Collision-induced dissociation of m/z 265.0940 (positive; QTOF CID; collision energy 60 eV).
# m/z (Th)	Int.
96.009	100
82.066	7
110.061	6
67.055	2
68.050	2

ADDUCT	[M+H]+
FORMULA	C11H12N4O4
SMILES	O=C(c1ccon1)N1CCCC(c2n[nH]c(=O)o2)C1
